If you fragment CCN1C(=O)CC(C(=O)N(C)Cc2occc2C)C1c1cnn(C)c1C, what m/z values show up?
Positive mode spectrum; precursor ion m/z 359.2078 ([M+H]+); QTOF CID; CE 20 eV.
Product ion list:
> 30 %: m/z 234.124 95.050
5–30 %: m/z 263.140 206.129 189.103 152.119
≤ 5 %: m/z 220.109 124.076 314.150 265.166 359.208
